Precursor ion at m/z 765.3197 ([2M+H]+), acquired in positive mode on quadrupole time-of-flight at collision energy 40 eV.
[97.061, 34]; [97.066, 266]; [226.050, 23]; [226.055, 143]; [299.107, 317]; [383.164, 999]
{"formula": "C18H26N2O5S", "precursor_ion": "C36H53N4O10S2+", "rdbe": "7", "smiles": "CCNS(=O)(=O)c1ccc(C)c(C(=O)N2CCOC3(CCCOC3)C2)c1"}
